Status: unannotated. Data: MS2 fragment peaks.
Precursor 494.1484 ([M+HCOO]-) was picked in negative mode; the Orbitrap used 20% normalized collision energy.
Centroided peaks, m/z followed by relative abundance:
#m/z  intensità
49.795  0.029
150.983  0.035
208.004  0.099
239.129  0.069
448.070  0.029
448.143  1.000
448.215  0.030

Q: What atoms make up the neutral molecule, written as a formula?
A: C21H22F3N5OS
Q: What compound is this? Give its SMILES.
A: c12cccnc1N=C(NC1CCCC1)C1(CCN(C(=O)c3ccc(C(F)(F)F)s3)C1)N2
